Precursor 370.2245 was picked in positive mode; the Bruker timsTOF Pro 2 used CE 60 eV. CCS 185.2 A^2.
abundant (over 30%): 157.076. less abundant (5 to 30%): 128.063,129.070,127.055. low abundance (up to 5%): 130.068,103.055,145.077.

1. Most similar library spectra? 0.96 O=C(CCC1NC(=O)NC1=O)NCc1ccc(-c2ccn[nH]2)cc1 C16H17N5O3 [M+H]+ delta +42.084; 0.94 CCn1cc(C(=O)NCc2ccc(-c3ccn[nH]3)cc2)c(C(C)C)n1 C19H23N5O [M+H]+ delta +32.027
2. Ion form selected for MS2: [M+H]+
3. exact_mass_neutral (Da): 369.2165
4. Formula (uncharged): C20H27N5O2
5. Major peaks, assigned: 157.076 C10H9N2+
6. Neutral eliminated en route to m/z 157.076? C10H19N3O2
7. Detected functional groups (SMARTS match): amide; urea; benzene ring; pyrazole
8. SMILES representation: O=C(CCNC(=O)NC1CCCCC1)NCc1ccc(-c2ccn[nH]2)cc1
